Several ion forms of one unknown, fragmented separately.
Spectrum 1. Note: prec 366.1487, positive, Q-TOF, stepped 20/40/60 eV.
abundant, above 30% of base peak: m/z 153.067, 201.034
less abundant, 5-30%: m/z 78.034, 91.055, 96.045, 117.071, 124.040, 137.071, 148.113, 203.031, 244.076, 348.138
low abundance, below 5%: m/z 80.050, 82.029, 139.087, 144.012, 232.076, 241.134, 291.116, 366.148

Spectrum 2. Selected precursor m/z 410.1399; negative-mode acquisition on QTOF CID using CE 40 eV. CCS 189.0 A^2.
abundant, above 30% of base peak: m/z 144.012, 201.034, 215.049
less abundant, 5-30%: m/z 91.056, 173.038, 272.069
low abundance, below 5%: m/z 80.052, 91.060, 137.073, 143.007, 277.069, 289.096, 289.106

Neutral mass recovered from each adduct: 365.1414 from 366.1487 as [M+H]+, 365.1417 from 410.1399 as [M+HCOO]-.
formula	C17H23N3O4S
fragments	from the [M+HCOO]- precursor, 215.049 C8H11N2O3S-; 201.034 C7H9N2O3S-; 173.038 C6H9N2O2S-; 144.012 C5H6NO2S-; 91.056 C7H7-
smiles	c1(CC(O)CN(C)S(=O)(=O)c2cc(C(=O)NC)n(C)c2)ccccc1
